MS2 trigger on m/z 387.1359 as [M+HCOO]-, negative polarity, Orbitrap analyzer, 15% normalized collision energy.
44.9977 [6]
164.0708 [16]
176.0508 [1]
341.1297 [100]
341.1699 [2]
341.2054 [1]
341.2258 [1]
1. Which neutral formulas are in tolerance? C19H19FN2O3 (-0.8 ppm), C7H19F5N8S (+1.0 ppm), C14H28ClO5P (+4.1 ppm), C14H22N4O4S (+4.4 ppm); 33 CHNOPSFCl formulas within 5 ppm
2. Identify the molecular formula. C19H19FN2O3
3. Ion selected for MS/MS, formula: C20H20FN2O5-
4. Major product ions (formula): 341.1297 C19H18FN2O3-
5. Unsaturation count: 11
6. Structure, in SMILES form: Cc1ccccc1OCC(=O)NC1CC(=O)N(c2ccc(F)cc2)C1
